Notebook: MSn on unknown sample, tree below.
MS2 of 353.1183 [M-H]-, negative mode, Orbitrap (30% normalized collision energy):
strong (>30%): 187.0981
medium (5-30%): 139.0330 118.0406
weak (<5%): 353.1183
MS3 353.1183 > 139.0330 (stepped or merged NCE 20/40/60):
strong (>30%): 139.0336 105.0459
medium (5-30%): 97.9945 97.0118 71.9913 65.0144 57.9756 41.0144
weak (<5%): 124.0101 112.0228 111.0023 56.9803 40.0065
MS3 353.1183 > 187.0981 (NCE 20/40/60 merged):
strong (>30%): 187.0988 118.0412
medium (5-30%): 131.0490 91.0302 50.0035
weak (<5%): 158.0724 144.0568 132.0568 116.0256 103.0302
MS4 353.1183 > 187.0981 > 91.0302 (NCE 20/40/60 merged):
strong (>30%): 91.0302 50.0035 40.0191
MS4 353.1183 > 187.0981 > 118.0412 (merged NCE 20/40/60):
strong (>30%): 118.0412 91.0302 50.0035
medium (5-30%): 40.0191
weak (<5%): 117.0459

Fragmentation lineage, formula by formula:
C17H17N6OS- -(C11H10N4O)-> C6H7N2S-
C17H17N6OS- -(C7H6N2OS)-> C10H11N4- -(C5H8N2)-> C5H3N2-
C17H17N6OS- -(C7H6N2OS)-> C10H11N4- -(C4H7N)-> C6H4N3-
Formula: C17H18N6OS
Smiles: N1(c2ccc(C#N)cn2)CCN(C(=O)Nc2nc(C3CC3)cs2)CC1
Name: 4-(5-cyanopyridin-2-yl)-N-(4-cyclopropyl-1,3-thiazol-2-yl)piperazine-1-carboxamide
